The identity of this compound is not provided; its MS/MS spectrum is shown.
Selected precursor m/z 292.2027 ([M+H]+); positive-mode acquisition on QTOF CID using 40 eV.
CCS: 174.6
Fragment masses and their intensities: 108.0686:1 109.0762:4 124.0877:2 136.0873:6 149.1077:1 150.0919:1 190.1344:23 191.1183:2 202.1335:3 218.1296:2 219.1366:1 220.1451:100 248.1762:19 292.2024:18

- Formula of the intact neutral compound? C16H25N3O2
- SMILES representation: CCOC1CC(O)C12CCN(c1cc(C)nc(C)n1)CC2
